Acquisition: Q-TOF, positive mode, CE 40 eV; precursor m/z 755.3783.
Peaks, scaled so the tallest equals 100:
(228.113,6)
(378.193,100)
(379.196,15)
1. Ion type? [2M+H]+
2. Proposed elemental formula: C21H23N5O2
3. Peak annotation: 378.193 C21H24N5O2+; 228.113 C13H14N3O+
4. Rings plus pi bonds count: 13
5. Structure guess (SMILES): NC(=O)c1ccc(CNC(=O)N2CCC(c3nc4ccccc4[nH]3)CC2)cc1
